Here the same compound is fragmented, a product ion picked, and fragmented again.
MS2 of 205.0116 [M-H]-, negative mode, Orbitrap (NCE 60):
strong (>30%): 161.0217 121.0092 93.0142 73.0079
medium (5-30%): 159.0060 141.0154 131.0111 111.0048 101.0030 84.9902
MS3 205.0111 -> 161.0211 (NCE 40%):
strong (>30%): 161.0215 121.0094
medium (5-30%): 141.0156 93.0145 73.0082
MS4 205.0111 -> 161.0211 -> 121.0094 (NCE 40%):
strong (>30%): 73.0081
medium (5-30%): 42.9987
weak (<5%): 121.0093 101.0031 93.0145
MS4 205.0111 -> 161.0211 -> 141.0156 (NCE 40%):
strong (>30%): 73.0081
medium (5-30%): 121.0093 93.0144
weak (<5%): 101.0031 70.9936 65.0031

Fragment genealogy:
C8H4F3O3- -(CO2)-> C7H4F3O- -(F2H2)-> C7H2FO-
C8H4F3O3- -(CO2)-> C7H4F3O- -(FH)-> C7H3F2O-
FORMULA	C8H5F3O3
SMILES	O=C(O)c1cc(O)cc(C(F)(F)F)c1
